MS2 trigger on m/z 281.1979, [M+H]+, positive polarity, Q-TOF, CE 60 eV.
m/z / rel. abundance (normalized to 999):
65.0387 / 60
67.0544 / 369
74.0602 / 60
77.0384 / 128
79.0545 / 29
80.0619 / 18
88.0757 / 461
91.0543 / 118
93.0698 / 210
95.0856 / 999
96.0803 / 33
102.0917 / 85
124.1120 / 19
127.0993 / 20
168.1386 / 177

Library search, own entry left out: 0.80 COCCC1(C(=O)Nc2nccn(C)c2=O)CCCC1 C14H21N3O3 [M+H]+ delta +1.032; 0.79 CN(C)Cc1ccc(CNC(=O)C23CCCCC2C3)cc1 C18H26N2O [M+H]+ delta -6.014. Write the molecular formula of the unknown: C14H24N4O2. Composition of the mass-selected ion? C14H25N4O2+. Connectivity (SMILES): CN(C)c1noc(CN(CCO)C2CC3CCC2C3)n1. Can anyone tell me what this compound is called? 2-({bicyclo[2.2.1]heptan-2-yl}({[3-(dimethylamino)-1,2,4-oxadiazol-5-yl]methyl})amino)ethan-1-ol.
